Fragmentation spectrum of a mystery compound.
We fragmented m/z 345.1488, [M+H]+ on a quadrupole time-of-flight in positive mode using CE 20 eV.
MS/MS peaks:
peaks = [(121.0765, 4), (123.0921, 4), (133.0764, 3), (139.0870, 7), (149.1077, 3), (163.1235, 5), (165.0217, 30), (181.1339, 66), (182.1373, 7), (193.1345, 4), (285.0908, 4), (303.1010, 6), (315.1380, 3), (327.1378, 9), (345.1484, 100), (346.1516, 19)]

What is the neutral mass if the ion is [M+H]+? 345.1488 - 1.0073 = 344.1415 Da.
Within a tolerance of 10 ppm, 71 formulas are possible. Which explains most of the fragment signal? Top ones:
C15H24N2O5S +2.7 ppm, 85%
C18H21ClN4O +3.3 ppm, 85%
C17H21N4O2P +3.8 ppm, 85%
C16H17FN6O2 +5.3 ppm, 85%
Fragment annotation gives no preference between C18H21ClN4O and C15H24N2O5S; C18H21ClN4O is the formula (+3.3 ppm, RDBE 10).
Fragment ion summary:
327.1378 C18H20ClN4+, loss of water (H2O)
303.1010 C15H16ClN4O+, loss of propene (C3H6)
285.0908 C15H14ClN4+, loss of C3H8O
181.1339 C10H17N2O+, loss of C8H5ClN2
165.0217 C8H6ClN2+, loss of C10H16N2O
163.1235 C10H15N2+, loss of C8H7ClN2O
139.0870 C7H11N2O+, loss of C11H11ClN2
Answer: C18H21ClN4O, CC(C)n1cc(C2CN(c3c(Cl)cccc3C#N)CC2CO)cn1
